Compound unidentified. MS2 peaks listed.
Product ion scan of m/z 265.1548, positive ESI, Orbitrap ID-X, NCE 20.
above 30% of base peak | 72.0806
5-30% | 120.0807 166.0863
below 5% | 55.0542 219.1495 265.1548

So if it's [M+H]+, the molecule itself is 265.1548 - 1.0073 = 264.1475 Da.
How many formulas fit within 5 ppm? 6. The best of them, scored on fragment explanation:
C14H20N2O3 +0.5 ppm, 100%
C7H20N8OS -2.1 ppm, 94%
C9H21ClN6O +3.7 ppm, 94%
C11H21FN2O4 -3.8 ppm, 79%
C8H21N6O2P +4.4 ppm, 94%
m/z 120.0807: C8H10N+ (C14H20N2O3); unassigned (C7H20N8OS).
The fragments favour C14H20N2O3 (+0.5 ppm; RDBE 6).
Main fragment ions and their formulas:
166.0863 C9H12NO2+, loss of C5H9NO
120.0807 C8H10N+, loss of C6H11NO3; phenylalanine immonium
72.0806 C4H10N+, loss of C10H11NO3; valine immonium
Structural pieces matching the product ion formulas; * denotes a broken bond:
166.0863 *NC(Cc1ccccc1)C(=O)O
120.0807 *NC(*)Cc1ccccc1
72.0806 *C(N)C(C)C
Assigned: H-val-phe-oh / C14H20N2O3 / CC(C)C(N)C(=O)NC(Cc1ccccc1)C(=O)O
